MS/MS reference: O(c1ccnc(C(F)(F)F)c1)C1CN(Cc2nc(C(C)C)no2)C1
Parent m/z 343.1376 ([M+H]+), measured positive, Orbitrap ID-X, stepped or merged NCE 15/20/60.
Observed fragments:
42.0338 7
44.0494 5
55.0290 41
56.0494 29
68.0493 10
97.0759 15
110.0712 17
111.0552 14
176.0319 2
180.1132 100
182.0413 5
231.0744 36
343.1368 8
